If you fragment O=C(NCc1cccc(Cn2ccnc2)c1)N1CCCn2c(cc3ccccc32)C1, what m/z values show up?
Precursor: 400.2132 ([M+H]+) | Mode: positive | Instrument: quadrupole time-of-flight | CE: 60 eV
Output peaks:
- ABUNDANT (>30%): 146.061; 144.081; 218.097; 231.104; 232.111
- LESS ABUNDANT (5-30%): 185.108; 130.065; 217.089; 230.097; 105.070; 156.081; 91.055; 289.134; 244.113; 245.119
